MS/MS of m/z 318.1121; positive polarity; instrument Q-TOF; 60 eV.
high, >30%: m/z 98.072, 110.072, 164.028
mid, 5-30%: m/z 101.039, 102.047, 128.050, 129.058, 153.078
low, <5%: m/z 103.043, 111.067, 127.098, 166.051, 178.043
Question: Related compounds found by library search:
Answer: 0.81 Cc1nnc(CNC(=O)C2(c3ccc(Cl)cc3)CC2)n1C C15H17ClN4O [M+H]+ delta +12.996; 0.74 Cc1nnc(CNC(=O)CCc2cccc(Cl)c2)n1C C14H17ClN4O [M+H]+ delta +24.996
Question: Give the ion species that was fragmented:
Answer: [M+H]+
Question: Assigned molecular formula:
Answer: C15H16ClN5O
Question: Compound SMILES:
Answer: Cc1nnc(CNC(=O)Cc2c[nH]c3cc(Cl)ccc23)n1C
